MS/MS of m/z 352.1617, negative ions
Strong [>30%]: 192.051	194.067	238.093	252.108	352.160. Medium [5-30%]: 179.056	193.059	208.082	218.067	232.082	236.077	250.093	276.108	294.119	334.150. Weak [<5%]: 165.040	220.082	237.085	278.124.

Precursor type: [M-H]-. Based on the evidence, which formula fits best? C15H23N5O5. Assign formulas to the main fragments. 252.108 C10H14N5O3-, 238.093 C9H12N5O3-, 218.067 C9H8N5O2-, 194.067 C7H8N5O2-, 192.051 C7H6N5O2-. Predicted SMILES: C=CCOCC(O)Cn1c(NCC(C)O)nc2c1c(=O)[nH]c(=O)n2C. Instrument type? Orbitrap ID-X. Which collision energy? 30% (normalized).
